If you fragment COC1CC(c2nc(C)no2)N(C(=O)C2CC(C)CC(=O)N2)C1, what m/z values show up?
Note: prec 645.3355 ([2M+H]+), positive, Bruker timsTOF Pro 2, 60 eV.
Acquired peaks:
dominant (>30%) | 100.0763, 112.0761, 184.1087
intermediate (5-30%) | 68.0497
minor (<5%) | 69.0340, 239.1399
CCS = 237.6
